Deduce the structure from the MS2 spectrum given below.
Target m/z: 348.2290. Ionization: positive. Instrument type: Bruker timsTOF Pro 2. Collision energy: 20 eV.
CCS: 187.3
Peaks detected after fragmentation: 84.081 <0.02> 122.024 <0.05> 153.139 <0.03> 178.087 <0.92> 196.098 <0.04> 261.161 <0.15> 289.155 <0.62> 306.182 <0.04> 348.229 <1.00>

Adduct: [M+H]+
Mass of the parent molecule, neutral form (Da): 347.2209
Proposed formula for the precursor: C19H30N3O3+
Formula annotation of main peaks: 289.155 C16H21N2O3+, 261.161 C15H21N2O2+, 178.087 C10H12NO2+
Suggest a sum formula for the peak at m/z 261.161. C15H21N2O2+
Loss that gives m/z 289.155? C3H9N
Determine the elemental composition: C19H29N3O3
Rings/DBs: 7
List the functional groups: amide; lactam; pyridine; piperazine
Deduced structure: CC(C)Cn1cccc(C(=O)N2CC(=O)N(C(C)C)C(C)(C)C2)c1=O
